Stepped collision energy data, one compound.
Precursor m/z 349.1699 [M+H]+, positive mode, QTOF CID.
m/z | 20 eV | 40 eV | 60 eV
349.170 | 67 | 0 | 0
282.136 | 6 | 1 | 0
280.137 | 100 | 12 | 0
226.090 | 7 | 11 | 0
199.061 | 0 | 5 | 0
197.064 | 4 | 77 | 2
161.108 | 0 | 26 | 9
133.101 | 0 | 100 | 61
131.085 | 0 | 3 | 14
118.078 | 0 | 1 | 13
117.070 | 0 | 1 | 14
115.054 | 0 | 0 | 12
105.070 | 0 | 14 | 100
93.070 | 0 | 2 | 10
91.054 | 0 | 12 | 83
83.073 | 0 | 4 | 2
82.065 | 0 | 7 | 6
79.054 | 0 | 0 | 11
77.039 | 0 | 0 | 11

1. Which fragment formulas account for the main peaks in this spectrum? 280.137 C15H22NO2S+, 226.090 C11H16NO2S+, 197.064 C10H13O2S+, 133.101 C10H13+, 131.085 C10H11+, 118.078 C9H10+, 117.070 C9H9+, 115.054 C9H7+
2. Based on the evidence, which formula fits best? C17H24N4O2S
3. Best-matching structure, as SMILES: CC(C)(C)c1ccc(S(=O)(=O)N2CCCC(n3cncn3)C2)cc1
